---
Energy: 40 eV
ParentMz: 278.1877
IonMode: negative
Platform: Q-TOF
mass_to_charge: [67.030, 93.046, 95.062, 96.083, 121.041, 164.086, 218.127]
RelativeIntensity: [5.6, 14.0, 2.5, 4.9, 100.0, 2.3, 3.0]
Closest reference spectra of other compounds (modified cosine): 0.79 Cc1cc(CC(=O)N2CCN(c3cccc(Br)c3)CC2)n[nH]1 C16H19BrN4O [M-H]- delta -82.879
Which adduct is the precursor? [M-H]-
Give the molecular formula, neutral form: C15H25N3O2
Peak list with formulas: 121.041 C6H5N2O-; 93.046 C5H5N2-; 67.030 C3H3N2-
For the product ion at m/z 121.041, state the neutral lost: C9H19NO
Which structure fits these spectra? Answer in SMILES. CC(C)OC1CC(NC(=O)CCc2c[nH]cn2)C1(C)C
